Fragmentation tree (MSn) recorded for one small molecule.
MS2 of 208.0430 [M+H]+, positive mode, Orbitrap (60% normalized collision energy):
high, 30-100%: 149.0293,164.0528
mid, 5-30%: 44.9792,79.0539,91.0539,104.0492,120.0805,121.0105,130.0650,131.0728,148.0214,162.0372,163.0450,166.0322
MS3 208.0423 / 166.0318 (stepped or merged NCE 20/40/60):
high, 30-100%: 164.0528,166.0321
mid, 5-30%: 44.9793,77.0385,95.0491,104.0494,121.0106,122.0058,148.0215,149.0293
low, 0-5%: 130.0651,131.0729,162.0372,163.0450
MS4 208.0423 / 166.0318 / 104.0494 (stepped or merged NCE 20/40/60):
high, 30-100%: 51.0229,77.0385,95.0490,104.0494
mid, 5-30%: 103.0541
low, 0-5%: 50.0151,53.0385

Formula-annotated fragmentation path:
C10H10NO2S+, minus C2H2O gives C8H8NOS+, minus CH2OS gives C7H6N+
Question: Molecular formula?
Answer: C10H9NO2S
Question: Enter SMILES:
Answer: Cc1cc(C)c2cc(C(=O)O)sc2n1
